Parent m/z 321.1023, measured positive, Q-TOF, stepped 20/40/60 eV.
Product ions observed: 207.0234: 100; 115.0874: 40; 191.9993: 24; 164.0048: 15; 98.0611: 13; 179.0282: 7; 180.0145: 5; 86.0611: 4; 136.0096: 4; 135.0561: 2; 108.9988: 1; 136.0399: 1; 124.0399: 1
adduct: [M+H]+
formula: C14H16N4O3S
groups: amide; methoxy; urea; benzene ring; pyrrolidine; thiazole
smiles: COc1ccc2nc(NC(=O)N3CCC(C(N)=O)C3)sc2c1
